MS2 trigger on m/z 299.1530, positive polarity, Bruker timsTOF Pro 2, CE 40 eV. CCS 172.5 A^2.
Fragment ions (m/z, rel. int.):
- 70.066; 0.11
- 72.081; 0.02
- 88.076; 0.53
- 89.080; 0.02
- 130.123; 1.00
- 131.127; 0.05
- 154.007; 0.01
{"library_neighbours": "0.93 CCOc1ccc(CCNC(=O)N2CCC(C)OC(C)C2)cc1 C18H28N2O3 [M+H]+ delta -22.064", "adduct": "[M+H]+", "neutral_mass": "298.1448", "formula": "C15H23ClN2O2", "smiles": "CC(O)CN(CCC(=O)Nc1ccccc1Cl)C(C)C"}
